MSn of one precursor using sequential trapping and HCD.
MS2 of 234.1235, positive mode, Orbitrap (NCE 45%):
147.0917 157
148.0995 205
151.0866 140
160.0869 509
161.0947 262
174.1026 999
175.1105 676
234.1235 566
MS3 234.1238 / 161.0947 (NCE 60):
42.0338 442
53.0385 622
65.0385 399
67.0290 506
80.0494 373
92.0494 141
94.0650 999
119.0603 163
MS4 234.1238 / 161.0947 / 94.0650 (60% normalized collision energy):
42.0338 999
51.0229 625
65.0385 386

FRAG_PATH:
C12H16N3O2+, minus C3H5O2 gives C9H11N3+
ADDUCT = [M+H]+
FORMULA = C12H15N3O2
SMILES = Cc1cc2nc(C)c(CCC(=O)O)c(C)n2n1
